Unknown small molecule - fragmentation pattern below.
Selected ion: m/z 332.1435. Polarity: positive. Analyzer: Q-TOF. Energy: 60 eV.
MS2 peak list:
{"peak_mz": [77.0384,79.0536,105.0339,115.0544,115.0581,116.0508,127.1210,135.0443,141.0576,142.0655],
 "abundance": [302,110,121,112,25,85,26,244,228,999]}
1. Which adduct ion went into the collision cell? [M+H]+
2. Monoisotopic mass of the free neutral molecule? 331.1354
3. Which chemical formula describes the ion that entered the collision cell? C17H22N3O2S+
4. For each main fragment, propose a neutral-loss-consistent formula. 142.0655 C10H8N+; 141.0576 C10H7N+; 79.0536 C6H7+; 77.0384 C6H5+
5. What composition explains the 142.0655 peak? C10H8N+
6. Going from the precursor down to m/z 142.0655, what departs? C7H14N2O2S
7. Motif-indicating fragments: 77.0384 = phenyl
8. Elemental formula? C17H21N3O2S
9. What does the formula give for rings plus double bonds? 9
10. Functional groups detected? tertiary amine, sulfonamide, benzene ring, pyridine, piperazine, pyrrolidine
11. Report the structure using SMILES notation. O=S(=O)(Cc1cccc2cccnc12)N1CCN2CCCC2C1
12. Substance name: 8-({octahydropyrrolo[1,2-a]pyrazine-2-sulfonyl}methyl)quinoline
